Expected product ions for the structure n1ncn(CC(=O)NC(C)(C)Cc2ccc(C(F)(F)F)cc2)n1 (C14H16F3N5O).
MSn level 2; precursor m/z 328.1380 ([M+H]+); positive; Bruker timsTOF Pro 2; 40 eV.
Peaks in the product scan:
'72.056': 6
'100.052': 3
'109.045': 5
'133.046': 2
'153.052': 3
'159.042': 100 (C8H6F3+)
'173.058': 5
'181.084': 6
